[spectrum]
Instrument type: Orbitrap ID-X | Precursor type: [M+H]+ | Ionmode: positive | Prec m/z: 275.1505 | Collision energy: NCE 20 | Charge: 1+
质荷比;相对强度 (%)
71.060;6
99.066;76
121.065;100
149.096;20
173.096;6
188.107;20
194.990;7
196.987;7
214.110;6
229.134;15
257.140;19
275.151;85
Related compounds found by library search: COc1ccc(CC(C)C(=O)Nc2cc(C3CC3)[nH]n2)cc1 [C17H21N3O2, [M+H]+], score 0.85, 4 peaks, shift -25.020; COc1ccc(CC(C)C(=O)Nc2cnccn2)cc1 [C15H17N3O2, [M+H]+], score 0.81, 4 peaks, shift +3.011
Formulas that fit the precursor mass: C6H20ClFN8O (-0.1 ppm), C14H18N4O2 (+0.9 ppm), C14H26OS2 (+2.6 ppm), C11H22ClF3N2 (+3.1 ppm), C9H19ClN8 (+4.0 ppm); 7 CHNOPSFCl formulas within 5 ppm
Neutral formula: C14H18N4O2
What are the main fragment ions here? 149.096 C10H13O+, 121.065 C8H9O+, 99.066 C3H7N4+
Structure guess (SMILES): COc1ccc(CC(C)C(=O)Nc2cn(C)nn2)cc1
